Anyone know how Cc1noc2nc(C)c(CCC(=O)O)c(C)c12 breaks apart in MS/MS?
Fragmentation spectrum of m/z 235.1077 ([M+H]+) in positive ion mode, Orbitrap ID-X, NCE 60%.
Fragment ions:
42.0338,9
79.0540,21
91.0540,18
93.0697,9
95.0490,11
96.0442,8
106.0650,22
107.0728,12
110.0599,10
118.0650,8
120.0807,49
121.0885,21
133.0759,27 C8H9N2+
134.0963,8
136.0757,8
147.0916,15 C9H11N2+
148.0756,19
148.0993,9 C9H12N2+
161.0709,100 C9H9N2O+
175.0866,34 C10H11N2O+
